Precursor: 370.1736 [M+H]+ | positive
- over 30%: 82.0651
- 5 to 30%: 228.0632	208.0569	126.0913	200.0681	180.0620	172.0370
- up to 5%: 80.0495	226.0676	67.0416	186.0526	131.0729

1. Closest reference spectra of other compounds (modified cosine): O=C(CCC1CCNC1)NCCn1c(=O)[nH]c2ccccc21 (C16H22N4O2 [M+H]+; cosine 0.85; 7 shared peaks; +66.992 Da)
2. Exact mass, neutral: 369.1664
3. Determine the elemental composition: C18H22F3N3O2
4. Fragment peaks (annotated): 228.0632 C11H9F3NO+, 208.0569 C11H8F2NO+, 200.0681 C10H9F3N+, 126.0913 C7H12NO+, 82.0651 C5H8N+
5. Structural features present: amide; lactam; secondary amine; benzene ring; pyrrolidine; trifluoromethyl
6. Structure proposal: O=C(CCC1CCNC1)NC1CC(=O)N(c2cccc(C(F)(F)F)c2)C1
7. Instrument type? Orbitrap ID-X
8. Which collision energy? NCE 60%
